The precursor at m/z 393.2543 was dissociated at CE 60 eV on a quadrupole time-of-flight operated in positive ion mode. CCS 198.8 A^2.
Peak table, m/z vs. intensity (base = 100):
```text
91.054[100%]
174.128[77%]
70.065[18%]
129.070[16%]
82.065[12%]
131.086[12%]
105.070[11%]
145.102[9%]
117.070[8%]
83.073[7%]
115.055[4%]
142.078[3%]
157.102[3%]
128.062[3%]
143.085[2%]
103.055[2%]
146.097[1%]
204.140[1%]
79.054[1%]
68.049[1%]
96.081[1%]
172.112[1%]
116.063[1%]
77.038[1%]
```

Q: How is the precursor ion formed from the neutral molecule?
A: [M+H]+
Q: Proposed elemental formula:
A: C25H32N2O2
Q: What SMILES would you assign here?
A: O=C(CN1CCCC1Cc1ccccc1)NCC1(c2ccccc2)CCOCC1
